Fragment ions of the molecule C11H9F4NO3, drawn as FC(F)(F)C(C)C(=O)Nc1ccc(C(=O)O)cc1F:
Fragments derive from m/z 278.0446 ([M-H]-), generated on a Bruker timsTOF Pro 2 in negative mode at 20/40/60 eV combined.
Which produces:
Peak m/z | Height
110.0408 | 7
116.0147 | 16
136.0204 | 34
154.0301 | 10
174.0355 | 11
180.0103 | 8
194.0421 | 47
214.0483 | 100
218.0254 | 16
238.0319 | 73
258.0382 | 57
278.0447 | 71
